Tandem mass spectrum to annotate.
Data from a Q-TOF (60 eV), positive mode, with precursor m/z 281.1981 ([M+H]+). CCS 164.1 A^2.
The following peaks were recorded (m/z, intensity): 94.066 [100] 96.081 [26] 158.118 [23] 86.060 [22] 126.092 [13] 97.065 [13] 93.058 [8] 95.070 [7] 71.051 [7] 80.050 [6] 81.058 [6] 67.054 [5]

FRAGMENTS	158.118 C8H16NO2+, 126.092 C7H12NO+, 97.065 C6H9O+, 96.081 C6H10N+, 94.066 C6H8N+, 93.058 C6H7N+, 86.060 C4H8NO+, 71.051 C4H7O+
FORMULA	C14H24N4O2
RDBE	5
GROUPS	methoxy, tertiary amine, pyrrolidine
SMILES	COCC1CC(OC)CN1Cc1nnc(C)n1C1CC1
